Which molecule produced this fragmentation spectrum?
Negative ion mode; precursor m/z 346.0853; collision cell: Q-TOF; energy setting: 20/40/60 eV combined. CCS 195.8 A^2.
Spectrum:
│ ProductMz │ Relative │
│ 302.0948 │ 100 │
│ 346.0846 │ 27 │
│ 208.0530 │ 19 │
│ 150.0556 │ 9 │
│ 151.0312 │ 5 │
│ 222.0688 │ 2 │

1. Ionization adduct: [M-H]-
2. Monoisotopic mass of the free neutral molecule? 347.0924
3. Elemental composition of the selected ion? C18H17ClNO4-
4. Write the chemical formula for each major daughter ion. 302.0948 C17H17ClNO2-, 208.0530 C11H11ClNO-, 151.0312 C9H8Cl-, 150.0556 C8H8NO2-
5. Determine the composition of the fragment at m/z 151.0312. C9H8Cl-
6. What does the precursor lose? CO2 (carbon dioxide) to 302.0948
7. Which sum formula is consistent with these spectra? C18H18ClNO4
8. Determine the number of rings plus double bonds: 10
9. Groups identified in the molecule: carboxylic acid; amide; benzene ring; furan; aryl chloride
10. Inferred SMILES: Cc1oc(CN(C)C(=O)C2(c3ccc(Cl)cc3)CC2)cc1C(=O)O
